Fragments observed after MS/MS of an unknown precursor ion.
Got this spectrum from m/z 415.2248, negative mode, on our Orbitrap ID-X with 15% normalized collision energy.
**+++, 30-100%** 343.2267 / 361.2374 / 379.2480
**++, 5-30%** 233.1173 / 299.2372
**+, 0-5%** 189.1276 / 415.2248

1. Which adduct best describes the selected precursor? [M+Cl]-
2. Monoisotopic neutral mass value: 380.2563
3. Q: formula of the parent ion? C22H36ClO5-
4. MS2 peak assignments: 379.2480 C22H35O5-, 361.2374 C22H33O4-, 343.2267 C22H31O3-, 299.2372 C21H31O-, 233.1173 C14H17O3-
5. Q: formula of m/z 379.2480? C22H35O5-
6. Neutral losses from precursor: ClH (hydrogen chloride) to 379.2480
7. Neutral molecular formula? C22H36O5
8. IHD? 5
9. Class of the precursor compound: Lipids and lipid-like molecules > Fatty Acyls > Fatty acids and conjugates
10. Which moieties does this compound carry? carboxylic acid; ketone; alcohol
11. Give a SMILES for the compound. C(CCCC=CC(=O)O)C1C(=O)CC(O)C1C=CC(O)CC(C)CCCC
12. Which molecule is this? Limaprost
